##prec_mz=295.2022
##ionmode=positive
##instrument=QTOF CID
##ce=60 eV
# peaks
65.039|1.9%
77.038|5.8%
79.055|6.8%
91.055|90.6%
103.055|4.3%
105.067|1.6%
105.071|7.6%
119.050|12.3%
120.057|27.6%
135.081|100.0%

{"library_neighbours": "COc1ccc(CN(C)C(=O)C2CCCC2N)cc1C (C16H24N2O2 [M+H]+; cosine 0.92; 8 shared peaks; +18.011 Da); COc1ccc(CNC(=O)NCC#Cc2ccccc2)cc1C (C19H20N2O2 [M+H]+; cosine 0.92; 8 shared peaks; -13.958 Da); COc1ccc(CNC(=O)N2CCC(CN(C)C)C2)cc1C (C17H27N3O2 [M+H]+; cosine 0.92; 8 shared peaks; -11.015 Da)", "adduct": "[M+H]+", "formula": "C16H26N2O3", "precursor_ion": "C16H27N2O3+", "fragments": "135.081 C9H11O+, 120.057 C8H8O+, 119.050 C8H7O+, 105.071 C8H9+, 103.055 C8H7+, 91.055 C7H7+, 79.055 C6H7+, 77.038 C6H5+", "smiles": "COc1ccc(CNC(=O)NC(CO)CC(C)C)cc1C"}
